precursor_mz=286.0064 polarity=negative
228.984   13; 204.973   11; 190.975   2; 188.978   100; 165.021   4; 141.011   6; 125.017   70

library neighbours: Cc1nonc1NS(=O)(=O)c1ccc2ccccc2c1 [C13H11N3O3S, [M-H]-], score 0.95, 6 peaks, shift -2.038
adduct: [M-H]-
candidate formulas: C9H7F5NO2P (+0.8 ppm), C10H10ClN3O3S (+1.9 ppm), C11H2F5N3O (+6.5 ppm), C8H7ClFN7S (-6.8 ppm), C10H7ClFN3O4 (+9.6 ppm); 47 CHNOPSFCl formulas within 10 ppm
formula: C10H10ClN3O3S
smiles: Cc1ccc(S(=O)(=O)Nc2nonc2C)cc1Cl
instrument: Bruker timsTOF Pro 2
collision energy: 40 eV
ccs: 160.0
